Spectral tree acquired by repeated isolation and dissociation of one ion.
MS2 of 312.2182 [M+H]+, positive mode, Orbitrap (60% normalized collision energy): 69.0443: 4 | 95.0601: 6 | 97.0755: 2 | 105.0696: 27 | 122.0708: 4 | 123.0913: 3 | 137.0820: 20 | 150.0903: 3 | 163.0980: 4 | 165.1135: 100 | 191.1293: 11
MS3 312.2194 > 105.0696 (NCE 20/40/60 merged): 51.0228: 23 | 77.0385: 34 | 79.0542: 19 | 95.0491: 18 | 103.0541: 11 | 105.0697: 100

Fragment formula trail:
C18H26N5+ -(C10H17N5)-> C8H9+
FORMULA	C18H25N5
SMILES	CCNc1ccnc(N2CCN(CCc3ccccc3)CC2)n1
